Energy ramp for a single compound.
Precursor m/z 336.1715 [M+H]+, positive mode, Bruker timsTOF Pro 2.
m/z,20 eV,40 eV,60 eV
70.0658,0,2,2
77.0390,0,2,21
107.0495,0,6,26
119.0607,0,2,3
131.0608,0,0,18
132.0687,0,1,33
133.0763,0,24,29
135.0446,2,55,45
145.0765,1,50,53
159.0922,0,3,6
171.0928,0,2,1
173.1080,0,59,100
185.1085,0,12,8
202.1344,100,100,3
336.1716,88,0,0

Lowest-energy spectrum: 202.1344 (C12H16N3+) on top. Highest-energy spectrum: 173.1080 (C11H13N2+) on top.
Suggest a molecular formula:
C20H21N3O2
Q: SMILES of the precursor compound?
Cc1ccc(O)c(C(=O)N2CCCC(c3nc4ccccc4[nH]3)C2)c1
